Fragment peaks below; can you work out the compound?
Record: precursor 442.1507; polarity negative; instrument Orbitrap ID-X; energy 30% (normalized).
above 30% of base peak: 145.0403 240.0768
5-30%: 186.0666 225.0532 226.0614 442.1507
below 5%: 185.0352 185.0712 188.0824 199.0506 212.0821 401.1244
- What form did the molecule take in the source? [M-H]-
- Which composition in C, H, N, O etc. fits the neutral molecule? C24H21N5O4
- Putative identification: BRD-K35234321-001-01-9
- What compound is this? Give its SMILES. CC1C(=O)N2c3ccccc3C3(O)CC4C(=O)NC(C)(c5nc6ccccc6c(=O)n54)N1C23
- Which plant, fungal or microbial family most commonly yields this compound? Trichocomaceae
